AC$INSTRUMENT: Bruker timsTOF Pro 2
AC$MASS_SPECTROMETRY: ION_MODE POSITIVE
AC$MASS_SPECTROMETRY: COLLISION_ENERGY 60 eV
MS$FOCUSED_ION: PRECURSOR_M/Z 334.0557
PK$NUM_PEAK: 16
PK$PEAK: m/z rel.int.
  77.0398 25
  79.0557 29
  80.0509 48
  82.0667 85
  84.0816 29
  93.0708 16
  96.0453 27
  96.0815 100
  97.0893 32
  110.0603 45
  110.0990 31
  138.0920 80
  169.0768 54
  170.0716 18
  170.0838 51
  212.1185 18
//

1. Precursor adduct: [M+H]+
2. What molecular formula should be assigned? C15H16BrN3O
3. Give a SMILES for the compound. N(c1ccc(Br)cc1C#N)C1CC(=O)N2CCCCC12
